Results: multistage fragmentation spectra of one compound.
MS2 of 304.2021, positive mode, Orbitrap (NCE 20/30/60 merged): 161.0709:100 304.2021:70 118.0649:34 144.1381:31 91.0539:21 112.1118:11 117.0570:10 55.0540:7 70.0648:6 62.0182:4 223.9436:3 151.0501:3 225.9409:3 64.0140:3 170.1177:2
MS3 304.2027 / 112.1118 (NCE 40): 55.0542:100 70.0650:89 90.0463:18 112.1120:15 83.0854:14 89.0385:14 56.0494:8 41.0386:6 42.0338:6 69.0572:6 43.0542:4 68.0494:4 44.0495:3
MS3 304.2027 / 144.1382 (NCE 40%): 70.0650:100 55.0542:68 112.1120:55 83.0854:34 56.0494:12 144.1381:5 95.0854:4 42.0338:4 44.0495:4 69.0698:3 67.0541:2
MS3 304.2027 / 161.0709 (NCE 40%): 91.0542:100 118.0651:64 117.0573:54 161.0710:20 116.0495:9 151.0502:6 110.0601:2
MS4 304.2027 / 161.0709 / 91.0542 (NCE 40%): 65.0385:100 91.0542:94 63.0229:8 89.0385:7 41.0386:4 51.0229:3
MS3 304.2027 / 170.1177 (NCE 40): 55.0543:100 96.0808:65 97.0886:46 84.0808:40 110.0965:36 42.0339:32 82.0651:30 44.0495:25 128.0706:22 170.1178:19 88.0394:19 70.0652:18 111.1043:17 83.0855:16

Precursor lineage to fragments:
C17H26N3O2+, minus C10H12N2O2 gives C7H14N+
C17H26N3O2+, minus C9H8N2O gives C8H18NO+
C17H26N3O2+, minus C8H17NO gives C9H9N2O+, minus C2H2N2O gives C7H7+
C17H26N3O2+, minus C8H10N2 gives C9H16NO2+
adduct: [M+H]+
formula: C17H25N3O2
smiles: COC1CCN(C(=O)Nc2cccc(C3CC3)n2)CC1(C)C
